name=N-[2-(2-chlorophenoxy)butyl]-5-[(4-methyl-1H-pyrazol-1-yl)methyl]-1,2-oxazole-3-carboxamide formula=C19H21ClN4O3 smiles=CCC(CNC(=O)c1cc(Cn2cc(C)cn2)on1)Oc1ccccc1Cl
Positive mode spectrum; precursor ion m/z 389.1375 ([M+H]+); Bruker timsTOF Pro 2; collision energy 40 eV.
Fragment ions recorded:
Strong [> 30 %]: 164.0827,95.0610
Medium [5–30 %]: 83.0609
Weak [≤ 5 %]: 190.0620,162.0671,150.0434,134.0726,141.0109,146.0724,179.0824,82.0294
CCS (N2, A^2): 196.4
